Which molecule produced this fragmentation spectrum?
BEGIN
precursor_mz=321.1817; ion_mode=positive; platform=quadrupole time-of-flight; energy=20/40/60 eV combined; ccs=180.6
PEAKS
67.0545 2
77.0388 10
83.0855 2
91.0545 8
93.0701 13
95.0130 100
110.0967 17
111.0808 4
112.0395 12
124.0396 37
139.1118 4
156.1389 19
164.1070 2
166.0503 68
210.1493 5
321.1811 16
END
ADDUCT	[M+H]+
FORMULA	C17H24N2O4
NAME	N-{3-ethoxyspiro[3.3]heptan-1-yl}-3-[(furan-2-yl)formamido]propanamide
SMILES	CCOC1CC(NC(=O)CCNC(=O)c2ccco2)C12CCC2
